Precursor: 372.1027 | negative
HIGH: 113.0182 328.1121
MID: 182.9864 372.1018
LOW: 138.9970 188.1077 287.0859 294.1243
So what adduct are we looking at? [M-H]-
Molecular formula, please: C18H19N3O4S
What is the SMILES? Cc1ccc(N2CCC(C(=O)NCc3nc(C(=O)O)cs3)C2=O)cc1C
Instrument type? Bruker timsTOF Pro 2
Collision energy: 20 eV
CCS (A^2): 188.7
